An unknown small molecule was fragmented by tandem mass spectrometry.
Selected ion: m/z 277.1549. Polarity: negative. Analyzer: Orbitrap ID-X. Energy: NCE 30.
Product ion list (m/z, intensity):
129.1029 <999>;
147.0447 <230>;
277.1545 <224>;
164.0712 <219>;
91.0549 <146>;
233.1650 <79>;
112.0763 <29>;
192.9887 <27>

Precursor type [M-H]-; M(neutral) = 277.1549 + 1.0073 = 278.1622 Da.
A 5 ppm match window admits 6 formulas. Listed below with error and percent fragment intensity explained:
C9H23N6O2P +0.6 ppm, 68%
C8H19FN8O2 +2.4 ppm, 94%
C15H22N2O3 -3.1 ppm, 98%
The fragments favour C15H22N2O3 (-3.1 ppm; RDBE 6).
Subformula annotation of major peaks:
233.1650 C14H21N2O-, loss of carbon dioxide (CO2)
164.0712 C9H10NO2-, loss of C6H11NO
147.0447 C9H7O2-, loss of C6H14N2O
129.1029 C6H13N2O-, loss of C9H8O2
91.0549 C7H7-, loss of C8H14N2O3
Assigned: H-leu-phe-oh / C15H22N2O3 / CC(C)CC(N)C(=O)NC(Cc1ccccc1)C(=O)O
